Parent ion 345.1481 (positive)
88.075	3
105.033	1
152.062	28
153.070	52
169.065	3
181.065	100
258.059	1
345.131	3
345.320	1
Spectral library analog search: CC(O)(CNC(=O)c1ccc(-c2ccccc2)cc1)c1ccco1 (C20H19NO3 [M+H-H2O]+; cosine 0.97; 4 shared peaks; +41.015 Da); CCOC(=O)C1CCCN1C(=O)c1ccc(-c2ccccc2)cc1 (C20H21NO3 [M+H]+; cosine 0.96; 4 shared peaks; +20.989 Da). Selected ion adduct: [M+H]+. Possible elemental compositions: C23H20O3 (-1.2 ppm), C14H22FN4O3P (-1.5 ppm), C9H25N6O4PS (+3.7 ppm), C11H23F2N4O4P (-4.9 ppm); 35 CHNOPSFCl formulas within 5 ppm. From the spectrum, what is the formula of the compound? C23H20O3. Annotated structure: CCc1ccc(C(=O)COC(=O)c2ccccc2-c2ccccc2)cc1. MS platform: Orbitrap ID-X. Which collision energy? stepped or merged NCE 20/30/60.
